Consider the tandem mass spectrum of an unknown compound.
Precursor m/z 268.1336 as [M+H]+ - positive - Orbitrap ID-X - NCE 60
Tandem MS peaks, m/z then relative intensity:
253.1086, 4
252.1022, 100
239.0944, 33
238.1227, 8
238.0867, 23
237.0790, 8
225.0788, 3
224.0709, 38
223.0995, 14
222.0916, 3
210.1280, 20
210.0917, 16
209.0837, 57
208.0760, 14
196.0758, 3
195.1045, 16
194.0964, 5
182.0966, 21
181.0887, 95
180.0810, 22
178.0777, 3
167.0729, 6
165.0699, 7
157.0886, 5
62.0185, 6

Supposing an [M+H]+ ion, M works out to 268.1336 - 1.0073 = 267.1263 Da.
5 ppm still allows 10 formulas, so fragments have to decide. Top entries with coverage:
C9H19ClFN5O +0.4 ppm, 49%
C8H19FN5O2P +1.1 ppm, 78%
C17H17NO2 +1.5 ppm, 98%
C7H15F2N7O2 +3.0 ppm, 96%
C17H17NO2 explains the most fragment signal, so it is taken as the formula (+1.5 ppm, 10 rings plus double bonds).
Consistent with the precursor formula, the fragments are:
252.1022 C16H14NO2+, loss of CH4
239.0944 C15H13NO2+, loss of C2H5
238.0867 C15H12NO2+, loss of C2H6
224.0709 C14H10NO2+, loss of C3H8
209.0837 C14H11NO+, loss of C3H7O
181.0887 C13H11N+, loss of C4H7O2
180.0810 C13H10N+, loss of C4H8O2
Which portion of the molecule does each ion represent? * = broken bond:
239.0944 *c1cccc2c1N(C)Cc1cc3c(cc1-2)OCO3
238.0867 *c1cccc2c1N(C)Cc1cc3c(cc1-2)OCO3
224.0709 *c1cccc2c1N(*)Cc1cc3c(cc1-2)OCO3
Output: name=HLY78; formula=C17H17NO2; smiles=C(C)c1cccc2c1N(C)Cc1cc3c(cc1-2)OCO3
